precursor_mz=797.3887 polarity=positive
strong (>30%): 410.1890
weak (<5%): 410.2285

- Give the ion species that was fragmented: [2M+Na]+
- Which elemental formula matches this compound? C21H29N3O2S
- Which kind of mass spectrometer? Bruker timsTOF Pro 2
- CE: stepped 20/40/60 eV
- CCS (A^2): 276.6
